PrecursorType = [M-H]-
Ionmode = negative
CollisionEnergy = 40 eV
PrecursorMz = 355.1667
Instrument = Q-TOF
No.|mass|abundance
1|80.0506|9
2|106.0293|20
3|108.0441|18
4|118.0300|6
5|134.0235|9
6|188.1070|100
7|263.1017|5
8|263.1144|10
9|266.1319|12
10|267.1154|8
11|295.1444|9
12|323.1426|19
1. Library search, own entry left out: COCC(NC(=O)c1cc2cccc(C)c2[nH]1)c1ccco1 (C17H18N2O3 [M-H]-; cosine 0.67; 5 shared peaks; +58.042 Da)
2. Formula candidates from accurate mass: C20H24N2O4 (+1.0 ppm), C13H30ClN4O3P (-1.2 ppm), C15H27F3N2O2S (-1.6 ppm), C12H29ClN6O2S (-6.0 ppm), C16H30ClFO5 (-7.3 ppm); 60 CHNOPSFCl formulas within 10 ppm
3. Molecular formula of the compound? C20H24N2O4
4. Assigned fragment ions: 323.1426 C19H19N2O3-, 108.0441 C6H6NO-, 106.0293 C6H4NO-
5. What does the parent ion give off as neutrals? CH4O (methanol) to 323.1426
6. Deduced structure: COc1ccccc1C1(CNC(=O)c2ccn(C)c(=O)c2)CCOCC1
